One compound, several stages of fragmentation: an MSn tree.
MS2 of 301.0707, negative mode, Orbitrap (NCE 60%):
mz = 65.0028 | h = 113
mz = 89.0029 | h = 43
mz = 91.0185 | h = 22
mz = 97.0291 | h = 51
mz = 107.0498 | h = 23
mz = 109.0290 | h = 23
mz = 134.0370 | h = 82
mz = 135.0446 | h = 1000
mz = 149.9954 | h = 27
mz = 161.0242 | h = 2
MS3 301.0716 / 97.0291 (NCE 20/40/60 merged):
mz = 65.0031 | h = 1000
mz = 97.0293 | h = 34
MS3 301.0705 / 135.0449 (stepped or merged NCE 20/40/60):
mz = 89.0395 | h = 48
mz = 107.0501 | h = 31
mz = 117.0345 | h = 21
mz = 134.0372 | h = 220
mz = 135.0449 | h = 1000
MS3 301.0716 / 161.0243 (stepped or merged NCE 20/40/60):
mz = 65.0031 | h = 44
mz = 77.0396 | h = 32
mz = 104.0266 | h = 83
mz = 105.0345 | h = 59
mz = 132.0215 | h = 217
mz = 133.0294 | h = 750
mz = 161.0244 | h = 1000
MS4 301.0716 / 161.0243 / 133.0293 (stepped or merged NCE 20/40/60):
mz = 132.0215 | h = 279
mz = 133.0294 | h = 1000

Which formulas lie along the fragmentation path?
C16H13O6-, minus C11H8O4 gives C5H5O2-
C16H13O6-, minus C8H6O4 gives C8H7O2-
C16H13O6-, minus C7H8O3 gives C9H5O3-, minus CO gives C8H5O2-
ADDUCT	[M-H]-
FORMULA	C16H14O6
NP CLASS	Shikimates and Phenylpropanoids; Flavonoids
SMILES	COc1cc(O)c2c(c1)OC(c1cc(O)cc(O)c1)CC2=O
NAME	Blumeatin
